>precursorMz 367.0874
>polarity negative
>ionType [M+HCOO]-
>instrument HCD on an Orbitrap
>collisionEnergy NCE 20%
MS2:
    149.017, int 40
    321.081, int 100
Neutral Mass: 322.0888
Candidate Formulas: C17H14N4OS (+1.1 ppm), C16H16ClFN2O2 (+2.4 ppm), C12H9F3N8 (-3.2 ppm); 32 CHNOPSFCl formulas within 5 ppm
Formula: C17H14N4OS
Precursor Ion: C18H15N4O3S-
Rdbe: 13
Smiles: N#Cc1cccc(C(=O)NCCn2ccc(-c3cccs3)n2)c1
